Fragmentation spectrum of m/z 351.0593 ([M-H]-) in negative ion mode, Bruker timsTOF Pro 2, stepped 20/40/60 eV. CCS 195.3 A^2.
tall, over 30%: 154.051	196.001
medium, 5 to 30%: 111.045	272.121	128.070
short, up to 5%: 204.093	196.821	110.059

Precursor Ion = C14H15N4O3S2-
Fragments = 196.001 C7H6N3S2-, 154.051 C7H8NO3-, 111.045 C6H7O2-
Formula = C14H16N4O3S2
Smiles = C1(C(=O)O)CCC(NC(=O)Nc2nc(-c3sccc3C)ns2)C1
